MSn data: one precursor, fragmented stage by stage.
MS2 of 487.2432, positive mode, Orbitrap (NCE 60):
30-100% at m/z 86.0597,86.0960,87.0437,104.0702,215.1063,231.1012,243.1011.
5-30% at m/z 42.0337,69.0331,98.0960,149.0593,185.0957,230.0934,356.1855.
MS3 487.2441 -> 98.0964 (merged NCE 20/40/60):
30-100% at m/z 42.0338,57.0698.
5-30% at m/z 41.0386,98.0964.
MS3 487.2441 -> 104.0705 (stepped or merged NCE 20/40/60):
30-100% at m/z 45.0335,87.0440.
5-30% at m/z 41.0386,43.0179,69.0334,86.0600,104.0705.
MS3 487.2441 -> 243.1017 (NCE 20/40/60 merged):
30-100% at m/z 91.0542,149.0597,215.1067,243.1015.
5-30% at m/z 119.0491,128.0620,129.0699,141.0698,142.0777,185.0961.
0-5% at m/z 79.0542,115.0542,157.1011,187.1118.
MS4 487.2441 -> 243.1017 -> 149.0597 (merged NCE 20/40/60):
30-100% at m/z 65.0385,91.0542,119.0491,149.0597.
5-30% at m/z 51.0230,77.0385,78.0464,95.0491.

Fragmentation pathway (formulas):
C26H35N2O7+ -(C20H23NO7)-> C6H12N+
C26H35N2O7+ -(C22H25NO5)-> C4H10NO2+
C26H35N2O7+ -(C11H20N2O4)-> C15H15O3+
Question: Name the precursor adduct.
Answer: [M+H]+
Question: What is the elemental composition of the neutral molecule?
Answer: C26H34N2O7
Question: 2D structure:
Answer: Cc1c(OCC(=O)NC(CC(C)C)C(=O)NCCCC(=O)O)ccc2c3c(c(=O)oc12)CCCC3
Question: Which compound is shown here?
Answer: EiM07-17383
